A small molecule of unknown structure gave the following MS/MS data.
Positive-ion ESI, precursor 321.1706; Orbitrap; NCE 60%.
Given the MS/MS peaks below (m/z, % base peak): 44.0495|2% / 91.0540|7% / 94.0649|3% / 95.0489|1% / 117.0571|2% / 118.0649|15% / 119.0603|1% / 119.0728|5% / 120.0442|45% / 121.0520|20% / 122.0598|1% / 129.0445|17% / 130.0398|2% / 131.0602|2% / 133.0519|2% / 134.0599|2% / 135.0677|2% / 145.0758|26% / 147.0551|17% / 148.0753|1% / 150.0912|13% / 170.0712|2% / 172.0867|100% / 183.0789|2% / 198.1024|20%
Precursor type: [M+H]+
Determine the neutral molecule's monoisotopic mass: 320.1637
What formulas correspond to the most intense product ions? 172.0867 C10H10N3+, 145.0758 C9H9N2+, 120.0442 C7H6NO+
Give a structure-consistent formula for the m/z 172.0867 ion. C10H10N3+
Elemental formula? C19H20N4O
Suggested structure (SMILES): COc1ccccc1N1CCN(c2cnc3ccccc3n2)CC1
